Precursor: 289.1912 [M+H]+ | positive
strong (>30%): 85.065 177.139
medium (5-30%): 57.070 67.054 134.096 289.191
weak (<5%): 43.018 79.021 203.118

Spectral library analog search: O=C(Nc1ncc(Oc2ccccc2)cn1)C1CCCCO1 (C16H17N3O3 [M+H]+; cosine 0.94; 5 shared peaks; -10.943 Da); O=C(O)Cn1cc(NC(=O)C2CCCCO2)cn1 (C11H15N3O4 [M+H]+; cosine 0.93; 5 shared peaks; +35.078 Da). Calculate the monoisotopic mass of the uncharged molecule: 288.1838. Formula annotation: C17H24N2O2. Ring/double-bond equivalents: 7. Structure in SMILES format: O=C(C1CCCCO1)N1CCC(Cc2cccnc2)CC1. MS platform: Orbitrap ID-X. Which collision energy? NCE 30%.
